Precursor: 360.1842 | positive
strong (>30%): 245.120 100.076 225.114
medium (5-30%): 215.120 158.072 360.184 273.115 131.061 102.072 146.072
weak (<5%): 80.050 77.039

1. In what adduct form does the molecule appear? [M+H]+
2. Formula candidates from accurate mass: C15H31F2NO2S2 (+1.4 ppm), C18H22FN5O2 (+3.3 ppm), C21H21N5O (+6.4 ppm), C12H27ClFN5O4 (+9.4 ppm); 50 CHNOPSFCl formulas within 10 ppm
3. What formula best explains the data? C18H22FN5O2
4. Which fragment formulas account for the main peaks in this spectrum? 273.115 C14H14FN4O+, 245.120 C13H14FN4+, 215.120 C10H16FN2O2+, 131.061 C5H8FN2O+, 100.076 C5H10NO+
5. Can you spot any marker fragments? 100.076 = methylene-morpholinium
6. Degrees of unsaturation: 10
7. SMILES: O=C(C1CC(F)CN1Cc1nncn1-c1ccccc1)N1CCOCC1
8. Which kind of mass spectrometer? Bruker timsTOF Pro 2
9. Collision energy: 20/40/60 eV combined
10. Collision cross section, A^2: 186.3
